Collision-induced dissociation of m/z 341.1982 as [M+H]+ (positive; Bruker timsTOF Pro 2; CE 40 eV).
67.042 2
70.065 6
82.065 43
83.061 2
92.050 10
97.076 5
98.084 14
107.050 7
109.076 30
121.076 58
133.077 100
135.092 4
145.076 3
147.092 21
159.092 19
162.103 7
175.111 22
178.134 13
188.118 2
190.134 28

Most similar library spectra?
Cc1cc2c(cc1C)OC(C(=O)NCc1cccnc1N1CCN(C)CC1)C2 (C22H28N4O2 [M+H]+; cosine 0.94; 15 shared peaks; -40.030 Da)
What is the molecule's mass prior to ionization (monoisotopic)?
340.1899
Best-fit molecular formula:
C19H24N4O2
2D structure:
CN1CCN(c2ncccc2CNC(=O)Cc2ccccc2O)CC1
